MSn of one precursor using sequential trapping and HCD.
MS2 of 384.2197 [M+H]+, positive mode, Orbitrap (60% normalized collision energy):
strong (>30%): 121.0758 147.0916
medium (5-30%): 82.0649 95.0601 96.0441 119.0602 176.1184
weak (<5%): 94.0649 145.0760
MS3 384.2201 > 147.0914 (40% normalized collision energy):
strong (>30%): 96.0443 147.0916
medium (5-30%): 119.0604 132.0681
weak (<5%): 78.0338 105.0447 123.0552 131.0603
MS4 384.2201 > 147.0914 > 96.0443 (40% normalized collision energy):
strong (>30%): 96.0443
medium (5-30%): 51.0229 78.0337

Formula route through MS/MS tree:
C21H27FN5O+ -(C12H16FN3O)-> C9H11N2+
Candidate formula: C21H26FN5O
Can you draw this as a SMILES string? CN1CCCN(C(=O)CN2CCN(c3ccccn3)CC2)c2ccc(F)cc21
